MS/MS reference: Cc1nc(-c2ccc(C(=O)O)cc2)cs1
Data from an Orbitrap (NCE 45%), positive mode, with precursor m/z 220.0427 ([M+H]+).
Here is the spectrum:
MZ = np.array([91.0540, 134.0185, 135.0261, 161.0055, 174.0374, 176.0529, 202.0323, 220.0429])
I = np.array([100, 8, 55, 5, 7, 20, 5, 11])
ion = ["", "", "", "", "C10H8NS+", "C10H10NS+", "C11H8NOS+", "C11H10NO2S+"]
